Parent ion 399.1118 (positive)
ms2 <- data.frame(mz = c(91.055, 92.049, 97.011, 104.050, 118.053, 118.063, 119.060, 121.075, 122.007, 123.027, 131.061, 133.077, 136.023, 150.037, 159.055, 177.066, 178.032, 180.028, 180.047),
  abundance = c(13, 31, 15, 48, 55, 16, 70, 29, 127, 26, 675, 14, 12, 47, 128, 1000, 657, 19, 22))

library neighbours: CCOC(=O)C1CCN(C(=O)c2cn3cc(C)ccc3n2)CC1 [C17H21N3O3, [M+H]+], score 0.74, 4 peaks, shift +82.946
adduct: [M+H]+
neutral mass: 398.1049
formula: C19H18N4O4S
smiles: NC(=O)c1c(NC(=O)COC(=O)Cn2cnc3ccccc32)sc2c1CCC2
name: ({3-carbamoyl-4H,5H,6H-cyclopenta[b]thiophen-2-yl}carbamoyl)methyl 2-(1H-1,3-benzodiazol-1-yl)acetate
instrument: Bruker timsTOF Pro 2
collision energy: 60 eV
ccs: 196.2
